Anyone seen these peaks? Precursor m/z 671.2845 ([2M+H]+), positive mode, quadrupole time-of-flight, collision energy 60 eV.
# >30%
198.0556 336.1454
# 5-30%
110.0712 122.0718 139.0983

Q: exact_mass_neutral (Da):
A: 335.1382
Q: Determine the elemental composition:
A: C18H17N5O2
Q: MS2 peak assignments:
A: 336.1454 C18H18N5O2+, 198.0556 C12H8NO2+, 122.0718 C6H8N3+
Q: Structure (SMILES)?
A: O=C(NCc1nnc2n1CCC2)c1cccnc1Oc1ccccc1
